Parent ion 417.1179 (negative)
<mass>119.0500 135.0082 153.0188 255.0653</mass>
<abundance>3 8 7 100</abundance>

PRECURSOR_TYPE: [M-H]-
Theoretical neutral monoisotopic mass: 418.1264
Formula: C21H22O9
Which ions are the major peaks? 255.0653 C15H11O4-, 135.0082 C7H3O3-, 119.0500 C8H7O-
What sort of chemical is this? Flavonoids / Flavonoid glycosides
Which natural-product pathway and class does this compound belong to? Shikimates and Phenylpropanoids; Flavonoids; Flavanones
Identity: Liquiritin
Structure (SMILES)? O=C1CC(c2ccc(OC3OC(CO)C(O)C(O)C3O)cc2)Oc2cc(O)ccc21
In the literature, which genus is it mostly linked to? Glycyrrhiza
MS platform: Orbitrap ID-X
Which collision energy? NCE 30%
